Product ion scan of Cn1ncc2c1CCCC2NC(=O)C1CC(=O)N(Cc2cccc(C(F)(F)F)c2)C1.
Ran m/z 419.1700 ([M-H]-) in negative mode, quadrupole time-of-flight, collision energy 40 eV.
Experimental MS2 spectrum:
97.016:56 98.025:678[C4H4NO2-] 124.040:29[C6H6NO2-] 172.038:30[C8H5F3N-] 204.113:50[C11H14N3O-] 232.110:999[C12H14N3O2-] 244.108:32[C13H14N3O2-] 256.058:57 285.086:60[C13H12F3N2O2-]
